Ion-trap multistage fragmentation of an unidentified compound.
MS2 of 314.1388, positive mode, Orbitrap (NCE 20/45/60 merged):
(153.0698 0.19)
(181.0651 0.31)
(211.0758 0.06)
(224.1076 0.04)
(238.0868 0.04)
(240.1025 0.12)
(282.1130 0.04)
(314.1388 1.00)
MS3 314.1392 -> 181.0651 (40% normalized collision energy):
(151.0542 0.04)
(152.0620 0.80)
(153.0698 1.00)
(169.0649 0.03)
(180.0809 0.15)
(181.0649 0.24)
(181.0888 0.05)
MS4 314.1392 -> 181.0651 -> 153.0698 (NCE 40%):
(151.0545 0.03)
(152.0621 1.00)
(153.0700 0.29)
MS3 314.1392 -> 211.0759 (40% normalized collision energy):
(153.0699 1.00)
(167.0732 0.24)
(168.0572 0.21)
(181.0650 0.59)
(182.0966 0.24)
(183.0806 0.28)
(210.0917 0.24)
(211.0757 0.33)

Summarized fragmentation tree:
C18H20NO4+ -(C5H11NO3)-> C13H9O+ -(CO)-> C12H9+
C18H20NO4+ -(C4H9NO2)-> C14H11O2+
- Selected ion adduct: [M+H-H2O]+
- Empirical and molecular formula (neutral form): C18H21NO5
- Biosynthetic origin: Alkaloids / Tyrosine alkaloids
- What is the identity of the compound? Tazettine
- Can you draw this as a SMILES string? COC1C=CC23c4cc5c(cc4COC2(O)CN(C)C3C1)OCO5
- Family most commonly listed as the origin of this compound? Amaryllidaceae
